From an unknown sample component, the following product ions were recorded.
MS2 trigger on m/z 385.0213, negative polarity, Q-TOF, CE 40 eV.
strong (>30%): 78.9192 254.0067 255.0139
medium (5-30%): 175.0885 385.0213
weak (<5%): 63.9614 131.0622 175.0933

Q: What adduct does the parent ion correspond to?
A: [M-H]-
Q: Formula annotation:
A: C15H19BrN2O3S
Q: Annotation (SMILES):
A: C#CCCCS(=O)(=O)Nc1cc(N2CCOCC2)ccc1Br
